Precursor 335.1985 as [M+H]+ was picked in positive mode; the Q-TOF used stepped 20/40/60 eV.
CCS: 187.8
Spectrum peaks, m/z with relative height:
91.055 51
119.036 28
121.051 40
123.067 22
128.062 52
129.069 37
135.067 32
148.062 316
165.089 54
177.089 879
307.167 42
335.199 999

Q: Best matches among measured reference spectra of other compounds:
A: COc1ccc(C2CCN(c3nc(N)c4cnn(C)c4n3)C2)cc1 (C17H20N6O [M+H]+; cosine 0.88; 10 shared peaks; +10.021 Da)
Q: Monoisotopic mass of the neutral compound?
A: 334.1906
Q: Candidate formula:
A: C19H22N6
Q: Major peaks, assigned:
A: 177.089 C7H9N6+, 165.089 C6H9N6+, 148.062 C6H6N5+
Q: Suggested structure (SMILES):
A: Cn1ncc2c(N)nc(N3CC(c4ccccc4)C4(CCC4)C3)nc21
